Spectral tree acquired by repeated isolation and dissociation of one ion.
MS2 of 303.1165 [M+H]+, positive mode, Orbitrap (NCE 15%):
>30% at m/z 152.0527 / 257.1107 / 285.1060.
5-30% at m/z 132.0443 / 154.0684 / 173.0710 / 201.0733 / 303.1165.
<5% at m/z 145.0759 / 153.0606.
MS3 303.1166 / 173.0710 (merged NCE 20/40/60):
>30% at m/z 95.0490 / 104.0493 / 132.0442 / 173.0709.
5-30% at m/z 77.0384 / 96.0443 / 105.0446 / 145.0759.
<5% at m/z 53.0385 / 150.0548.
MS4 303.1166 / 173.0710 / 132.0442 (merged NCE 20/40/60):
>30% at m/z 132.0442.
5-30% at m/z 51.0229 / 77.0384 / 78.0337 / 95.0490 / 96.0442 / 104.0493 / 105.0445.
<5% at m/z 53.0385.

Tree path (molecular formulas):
C16H19N2O2S+, minus C6H10OS gives C10H9N2O+, minus C2H3N gives C8H6NO+
- What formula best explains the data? C16H18N2O2S
- Structural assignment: CCc1ccc(C(C)=NNC(=O)C(O)c2ccccc2)s1
- Identified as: N'-[1-(5-ethyl-2-thienyl)ethylidene]-2-hydroxy-2-phenylacetohydrazide
